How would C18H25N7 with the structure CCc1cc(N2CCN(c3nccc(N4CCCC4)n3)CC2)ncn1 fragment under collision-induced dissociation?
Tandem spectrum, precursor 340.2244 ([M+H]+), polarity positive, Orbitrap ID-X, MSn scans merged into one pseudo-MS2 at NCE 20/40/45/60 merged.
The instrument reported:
strong (>30%): 340.224 [C18H26N7+] 217.145 [C12H17N4+] 191.129 [C10H15N4+] 150.102 [C8H12N3+]
medium (5-30%): 135.079 [C7H9N3+] 176.118 [C10H14N3+]
weak (<5%): 53.039 [C4H5+] 149.082 [C7H9N4+] 131.060 [C8H7N2+] 80.049 202.121 [C11H14N4+]
